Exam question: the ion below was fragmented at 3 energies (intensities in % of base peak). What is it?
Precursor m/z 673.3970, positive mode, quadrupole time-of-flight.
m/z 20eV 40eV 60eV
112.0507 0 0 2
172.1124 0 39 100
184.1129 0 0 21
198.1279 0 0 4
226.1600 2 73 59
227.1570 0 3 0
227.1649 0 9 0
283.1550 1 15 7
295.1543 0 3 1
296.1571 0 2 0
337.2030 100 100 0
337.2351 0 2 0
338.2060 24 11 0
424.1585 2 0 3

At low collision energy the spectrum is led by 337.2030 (C20H25N4O+); at high energy, 172.1124 (C12H14N+) takes over.
{"adduct": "[2M+H]+", "fragments": "337.2030 C20H25N4O+; 283.1550 C16H19N4O+; 172.1124 C12H14N+", "formula": "C20H24N4O", "smiles": "Cc1ccc2c(CCNC(=O)c3ccnn3C3CCC3)cn(C)c2c1"}
